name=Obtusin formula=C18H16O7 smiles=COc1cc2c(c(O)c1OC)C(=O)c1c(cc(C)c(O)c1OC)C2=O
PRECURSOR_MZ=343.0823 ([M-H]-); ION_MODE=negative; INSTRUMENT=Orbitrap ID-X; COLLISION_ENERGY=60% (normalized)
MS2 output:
| m/z | rel. int. | ion |
|---|---|---|
| 328.0573 | 30 | C17H12O7- |
| 313.0343 | 576 | C16H9O7- |
| 298.0108 | 629 |  |
| 285.0394 | 900 | C15H9O6- |
| 284.0316 | 83 | C15H8O6- |
| 270.0158 | 766 |  |
| 267.0282 | 52 | C15H7O5- |
| 257.0443 | 61 |  |
| 257.0083 | 84 |  |
| 256.0368 | 55 |  |
| 242.0210 | 999 |  |
| 241.0492 | 33 |  |
| 239.0339 | 25 |  |
| 214.0262 | 233 |  |
| 202.0261 | 99 |  |
| 174.0313 | 77 | C10H6O3- |
